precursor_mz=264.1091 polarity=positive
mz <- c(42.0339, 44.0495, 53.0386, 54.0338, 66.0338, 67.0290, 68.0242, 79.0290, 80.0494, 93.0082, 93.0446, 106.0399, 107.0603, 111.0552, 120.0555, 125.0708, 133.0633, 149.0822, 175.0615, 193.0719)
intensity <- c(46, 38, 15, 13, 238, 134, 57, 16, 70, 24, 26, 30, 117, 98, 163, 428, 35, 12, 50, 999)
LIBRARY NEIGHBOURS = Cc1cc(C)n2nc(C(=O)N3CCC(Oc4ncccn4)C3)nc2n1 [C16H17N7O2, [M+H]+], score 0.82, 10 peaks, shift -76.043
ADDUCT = [M+H]+
FORMULA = C11H13N5O3
FRAGMENTS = 175.0615 C8H7N4O+; 44.0495 C2H6N+; 42.0339 C2H4N+
SMILES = Cc1cc(C)n2nc(C(=O)N(C)CC(=O)O)nc2n1
INSTRUMENT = Orbitrap ID-X
COLLISION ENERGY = 60% (normalized)
